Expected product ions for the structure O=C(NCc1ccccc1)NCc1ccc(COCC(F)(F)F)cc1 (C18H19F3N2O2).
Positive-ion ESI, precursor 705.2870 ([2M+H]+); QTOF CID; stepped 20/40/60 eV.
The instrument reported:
strong (>30%): 353.1475 [C18H20F3N2O2+]
medium (5-30%): 91.0544 [C7H7+] 203.0683 [C10H10F3O+] 253.1332 [C16H17N2O+]
weak (<5%): 120.0814 162.0787 [C9H10N2O+] 210.1280
CCS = 253.3
